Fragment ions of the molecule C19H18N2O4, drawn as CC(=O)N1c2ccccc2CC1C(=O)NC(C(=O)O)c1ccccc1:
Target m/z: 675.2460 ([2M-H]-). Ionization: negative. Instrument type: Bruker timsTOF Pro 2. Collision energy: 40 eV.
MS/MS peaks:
160.0762; 6 <C10H10NO->
234.0930; 8 <C16H12NO->
251.1199; 40 <C16H15N2O->
293.1293; 100 <C18H17N2O2->
CCS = 251.8
